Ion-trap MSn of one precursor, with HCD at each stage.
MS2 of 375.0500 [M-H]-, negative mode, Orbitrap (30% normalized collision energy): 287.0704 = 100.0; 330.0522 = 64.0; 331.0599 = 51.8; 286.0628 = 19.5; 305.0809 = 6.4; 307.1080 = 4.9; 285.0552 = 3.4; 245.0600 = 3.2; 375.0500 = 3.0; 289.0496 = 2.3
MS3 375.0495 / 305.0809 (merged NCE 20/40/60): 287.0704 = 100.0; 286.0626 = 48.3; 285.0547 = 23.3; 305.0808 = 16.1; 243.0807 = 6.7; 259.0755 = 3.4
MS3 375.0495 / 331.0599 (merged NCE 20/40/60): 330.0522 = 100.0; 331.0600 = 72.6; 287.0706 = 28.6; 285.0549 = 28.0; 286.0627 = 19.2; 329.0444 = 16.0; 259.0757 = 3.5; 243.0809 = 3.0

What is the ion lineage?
C21H11O7-, minus CO2 gives C20H11O5-
Q: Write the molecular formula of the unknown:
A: C21H12O7
Q: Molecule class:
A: Benzopyrans / 1-benzopyrans
Q: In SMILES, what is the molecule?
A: O=C(O)c1ccc2c(c1)C1(OC2=O)c2ccc(O)cc2Oc2cc(O)ccc21
Q: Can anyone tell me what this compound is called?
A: 6-Carboxyfluorescein
